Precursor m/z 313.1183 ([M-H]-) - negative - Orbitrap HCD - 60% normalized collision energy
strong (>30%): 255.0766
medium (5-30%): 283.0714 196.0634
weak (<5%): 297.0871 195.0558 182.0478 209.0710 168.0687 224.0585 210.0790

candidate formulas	C12H18F4N2O3 (+0.7 ppm), C17H18N2O4 (-3.4 ppm), C8H20FN6O4P (-3.8 ppm), C9H20ClFN6O3 (-4.4 ppm); 23 CHNOPSFCl formulas within 5 ppm
formula	C17H18N2O4
groups	ester; methoxy; benzene ring; pyridine; indole
smiles	c1(OC)cc2[nH]c3cnc(C(=O)OC)c(CC)c3c2cc1OC
name	DMCM
